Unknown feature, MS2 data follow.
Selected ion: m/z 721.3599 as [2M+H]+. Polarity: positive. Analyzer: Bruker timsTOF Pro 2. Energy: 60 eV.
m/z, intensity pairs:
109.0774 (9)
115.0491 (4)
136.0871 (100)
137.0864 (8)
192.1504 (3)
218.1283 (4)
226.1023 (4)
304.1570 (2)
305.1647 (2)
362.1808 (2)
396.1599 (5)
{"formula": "C19H22F2N4O", "smiles": "Cn1ncc2c1CCNC2C(=O)N1CCC(c2ccc(F)cc2F)CC1"}
